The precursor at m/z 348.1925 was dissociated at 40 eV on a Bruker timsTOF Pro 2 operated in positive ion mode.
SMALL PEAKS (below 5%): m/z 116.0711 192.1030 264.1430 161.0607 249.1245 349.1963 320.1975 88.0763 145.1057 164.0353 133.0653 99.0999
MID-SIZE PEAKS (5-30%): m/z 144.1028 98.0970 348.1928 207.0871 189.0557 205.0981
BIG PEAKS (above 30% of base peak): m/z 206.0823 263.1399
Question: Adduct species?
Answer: [M+H]+
Question: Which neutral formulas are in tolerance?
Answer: C18H25N3O4 (+2.1 ppm), C15H29ClF3NO2 (+3.8 ppm), C18H28ClF2NO (+7.1 ppm); 35 CHNOPSFCl formulas within 10 ppm
Question: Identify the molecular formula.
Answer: C18H25N3O4
Question: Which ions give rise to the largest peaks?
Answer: 263.1399 C14H19N2O3+, 249.1245 C13H17N2O3+, 206.0823 C11H12NO3+, 205.0981 C11H13N2O2+, 192.1030 C11H14NO2+, 189.0557 C11H9O3+, 161.0607 C10H9O2+, 98.0970 C6H12N+
Question: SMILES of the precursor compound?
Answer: CCC1C(=O)NCCCN1C(=O)c1coc2c1C(=O)NCC(C)(C)C2
